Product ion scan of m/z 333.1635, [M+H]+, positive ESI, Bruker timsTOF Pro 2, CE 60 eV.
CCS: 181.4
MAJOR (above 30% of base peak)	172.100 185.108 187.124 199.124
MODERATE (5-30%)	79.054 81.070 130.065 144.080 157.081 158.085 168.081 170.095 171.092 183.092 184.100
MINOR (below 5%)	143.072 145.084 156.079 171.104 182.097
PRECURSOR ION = C18H25N2O2S+
FRAGMENTS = 199.124 C13H15N2+, 187.124 C12H15N2+, 185.108 C12H13N2+, 172.100 C11H12N2+, 171.092 C11H11N2+, 170.095 C12H12N+, 158.085 C10H10N2+, 81.070 C6H9+
FORMULA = C18H24N2O2S
RDBE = 8
SMILES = CCc1c(C)nc2ccccc2c1NCC1CCS(=O)(=O)CC1
NAME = 4-{[(3-ethyl-2-methylquinolin-4-yl)amino]methyl}-1lambda6-thiane-1,1-dione
